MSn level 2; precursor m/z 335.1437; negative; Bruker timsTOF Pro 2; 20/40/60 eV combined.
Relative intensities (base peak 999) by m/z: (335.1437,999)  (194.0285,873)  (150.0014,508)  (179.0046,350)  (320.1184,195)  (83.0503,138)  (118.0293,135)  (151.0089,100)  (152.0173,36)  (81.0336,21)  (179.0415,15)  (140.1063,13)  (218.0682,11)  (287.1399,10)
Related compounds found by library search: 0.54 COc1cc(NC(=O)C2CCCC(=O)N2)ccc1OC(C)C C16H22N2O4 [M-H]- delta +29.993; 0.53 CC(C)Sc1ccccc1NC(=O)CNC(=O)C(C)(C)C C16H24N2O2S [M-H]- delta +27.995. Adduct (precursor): [M-H]-. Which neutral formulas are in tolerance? C17H24N2O3S (+0.6 ppm), C14H26Cl2N4O (+7.8 ppm), C9H21ClN10O2 (-8.2 ppm); 50 CHNOPSFCl formulas within 10 ppm. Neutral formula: C17H24N2O3S. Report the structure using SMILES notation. CS(=O)c1ccc(CNC(=O)N2CCOC3(CCCC3)C2)cc1.
